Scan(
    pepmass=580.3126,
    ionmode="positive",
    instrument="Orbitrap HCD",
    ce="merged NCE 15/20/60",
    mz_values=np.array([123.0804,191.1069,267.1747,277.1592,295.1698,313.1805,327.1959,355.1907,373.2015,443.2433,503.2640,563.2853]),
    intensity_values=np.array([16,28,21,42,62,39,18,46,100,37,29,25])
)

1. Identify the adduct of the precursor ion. [M+NH4]+
2. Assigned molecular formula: C30H42O10
3. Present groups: ester, ketone
4. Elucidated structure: CCCC(=O)OC1C(C)CC2(OC(C)=O)C(=O)C3(C)C4CC(C)(C)C(OC(C)=O)C4C(=O)C3(C)C(OC(C)=O)C12
